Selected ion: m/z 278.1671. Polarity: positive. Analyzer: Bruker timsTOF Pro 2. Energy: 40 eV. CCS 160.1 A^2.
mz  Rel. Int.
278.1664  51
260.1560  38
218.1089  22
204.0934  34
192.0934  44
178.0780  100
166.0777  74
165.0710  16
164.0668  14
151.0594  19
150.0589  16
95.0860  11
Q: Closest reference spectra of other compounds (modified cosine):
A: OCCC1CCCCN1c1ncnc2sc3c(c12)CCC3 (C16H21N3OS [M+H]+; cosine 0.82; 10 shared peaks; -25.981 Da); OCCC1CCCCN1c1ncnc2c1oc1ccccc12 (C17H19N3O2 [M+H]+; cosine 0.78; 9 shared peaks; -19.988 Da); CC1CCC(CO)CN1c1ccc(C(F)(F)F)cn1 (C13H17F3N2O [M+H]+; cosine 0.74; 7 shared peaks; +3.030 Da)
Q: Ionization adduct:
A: [M+H]+
Q: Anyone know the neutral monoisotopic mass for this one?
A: 277.1590
Q: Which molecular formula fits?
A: C15H20FN3O
Q: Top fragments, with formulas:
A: 260.1560 C15H19FN3+; 218.1089 C12H13FN3+; 204.0934 C11H11FN3+; 192.0934 C10H11FN3+; 178.0780 C9H9FN3+; 166.0777 C8H9FN3+; 150.0589 C8H7FN2+; 95.0860 C7H11+
Q: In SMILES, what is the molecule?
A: Cn1c(N2CCCCC(CO)C2)nc2c(F)cccc21
